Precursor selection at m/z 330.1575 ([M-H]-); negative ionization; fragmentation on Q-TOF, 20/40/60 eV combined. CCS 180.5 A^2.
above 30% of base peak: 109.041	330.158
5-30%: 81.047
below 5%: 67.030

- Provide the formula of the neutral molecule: C16H21N5O3
- Ring/double-bond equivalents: 9
- What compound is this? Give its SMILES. CCn1cc(C2OCCCC2NC(=O)c2cc(C)nc(O)n2)cn1
- Name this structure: N-[(2R,3S)-2-(1-ethyl-1H-pyrazol-4-yl)oxan-3-yl]-2-hydroxy-6-methylpyrimidine-4-carboxamide
